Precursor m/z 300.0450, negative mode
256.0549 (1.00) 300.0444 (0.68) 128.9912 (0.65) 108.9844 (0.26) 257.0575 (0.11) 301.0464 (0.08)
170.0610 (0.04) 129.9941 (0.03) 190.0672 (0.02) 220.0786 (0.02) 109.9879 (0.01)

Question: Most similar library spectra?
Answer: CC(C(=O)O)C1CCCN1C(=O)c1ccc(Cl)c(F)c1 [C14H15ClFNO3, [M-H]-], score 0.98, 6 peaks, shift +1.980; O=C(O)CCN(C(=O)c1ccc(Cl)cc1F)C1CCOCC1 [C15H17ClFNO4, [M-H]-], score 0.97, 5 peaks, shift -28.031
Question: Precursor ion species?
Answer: [M-H]-
Question: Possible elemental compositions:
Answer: C14H8F5NO (-1.1 ppm), C13H13ClFNO4 (+1.9 ppm), C12H13FNO5P (+2.5 ppm), C11H10ClF2N5O (-6.4 ppm), C12H10F3N3OS (+8.7 ppm); 54 CHNOPSFCl formulas within 10 ppm
Question: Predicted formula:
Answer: C13H13ClFNO4
Question: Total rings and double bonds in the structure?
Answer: 7
Question: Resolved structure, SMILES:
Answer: O=C(NC1(C(=O)O)CCOCC1)c1ccc(Cl)c(F)c1
Question: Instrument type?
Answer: Bruker timsTOF Pro 2
Question: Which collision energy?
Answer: 20/40/60 eV combined
Question: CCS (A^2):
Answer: 165.9
